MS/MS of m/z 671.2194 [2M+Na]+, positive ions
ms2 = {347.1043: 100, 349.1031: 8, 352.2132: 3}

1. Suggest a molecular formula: C15H20N2O4S
2. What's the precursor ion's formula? C30H40N4NaO8S2+
3. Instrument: Bruker timsTOF Pro 2
4. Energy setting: 20 eV
5. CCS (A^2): 250.8
